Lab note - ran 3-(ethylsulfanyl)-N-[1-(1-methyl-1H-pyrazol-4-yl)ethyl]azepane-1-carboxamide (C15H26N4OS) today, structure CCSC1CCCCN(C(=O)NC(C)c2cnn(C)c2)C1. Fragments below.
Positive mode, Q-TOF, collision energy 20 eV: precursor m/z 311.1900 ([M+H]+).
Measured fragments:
186.0953,100
109.0766,42
158.0639,10
203.1219,5
124.0761,4
158.1005,4
160.1159,4
229.1380,3
